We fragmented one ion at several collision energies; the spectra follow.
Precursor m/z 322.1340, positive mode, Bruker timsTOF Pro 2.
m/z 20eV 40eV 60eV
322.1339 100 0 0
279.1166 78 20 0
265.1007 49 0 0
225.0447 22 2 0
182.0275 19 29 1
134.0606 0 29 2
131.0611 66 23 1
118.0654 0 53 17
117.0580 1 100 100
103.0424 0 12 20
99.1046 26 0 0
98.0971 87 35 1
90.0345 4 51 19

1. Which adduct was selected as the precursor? [M+H]+
2. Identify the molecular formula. C14H19N5O2S
3. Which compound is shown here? N-ethyl-3-(1-methyl-1H-1,2,3,4-tetrazol-5-yl)-N-(2-methylprop-2-en-1-yl)benzene-1-sulfonamide
4. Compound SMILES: CCN(CC(=C)C)S(=O)(=O)c1cccc(-c2nnnn2C)c1
